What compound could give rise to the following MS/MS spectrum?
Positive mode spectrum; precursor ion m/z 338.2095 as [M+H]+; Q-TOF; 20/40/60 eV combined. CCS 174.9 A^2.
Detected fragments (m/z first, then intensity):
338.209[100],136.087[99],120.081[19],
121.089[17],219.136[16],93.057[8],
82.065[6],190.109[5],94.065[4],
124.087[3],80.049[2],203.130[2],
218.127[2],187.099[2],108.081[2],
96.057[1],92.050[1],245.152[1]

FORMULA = C18H23N7
GROUPS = aniline nitrogen; pyridine; pyrazole
SMILES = Cc1cnccc1C(C)Nc1cnn(Cc2nnc3n2CCCC3)c1
